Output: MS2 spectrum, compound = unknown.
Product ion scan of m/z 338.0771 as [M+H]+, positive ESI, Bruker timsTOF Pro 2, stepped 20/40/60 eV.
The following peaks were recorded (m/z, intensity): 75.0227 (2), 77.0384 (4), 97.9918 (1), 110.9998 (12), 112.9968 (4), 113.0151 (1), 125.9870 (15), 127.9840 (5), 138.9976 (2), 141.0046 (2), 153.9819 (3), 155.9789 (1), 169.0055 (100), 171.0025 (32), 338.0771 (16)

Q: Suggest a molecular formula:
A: C14H15ClF3NO3
Q: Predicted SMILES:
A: COc1cc(Cl)ccc1C(=O)N1CCCC(O)(C(F)(F)F)C1
